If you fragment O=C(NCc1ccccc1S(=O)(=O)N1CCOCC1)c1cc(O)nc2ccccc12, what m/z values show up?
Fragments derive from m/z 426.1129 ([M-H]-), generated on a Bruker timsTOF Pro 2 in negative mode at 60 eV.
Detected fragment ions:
# Product m/z;Abundance;label
63.9636;3;O2S-
64.9702;4;HO2S-
116.0503;62;C8H6N-
134.0068;3;C7H4NS-
144.0454;100;C9H6NO-
150.0228;10;C4H8NO3S-
182.0272;3;C8H8NO2S-
CCS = 197.2
